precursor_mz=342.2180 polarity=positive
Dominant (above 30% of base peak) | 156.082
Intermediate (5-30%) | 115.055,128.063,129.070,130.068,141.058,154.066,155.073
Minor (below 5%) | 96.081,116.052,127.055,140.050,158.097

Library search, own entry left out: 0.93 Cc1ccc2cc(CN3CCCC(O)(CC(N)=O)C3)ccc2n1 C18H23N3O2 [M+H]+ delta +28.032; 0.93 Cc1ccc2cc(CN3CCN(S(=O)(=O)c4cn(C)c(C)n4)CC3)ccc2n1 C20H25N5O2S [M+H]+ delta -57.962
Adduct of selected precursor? [M+H]+
What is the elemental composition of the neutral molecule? C20H27N3O2
Q: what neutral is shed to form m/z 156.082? C9H18N2O2
Give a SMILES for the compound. Cc1ccc2cc(CN3CCCC(O)(CC(=O)N(C)C)C3)ccc2n1
MS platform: Bruker timsTOF Pro 2
Which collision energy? 60 eV
CCS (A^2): 187.0
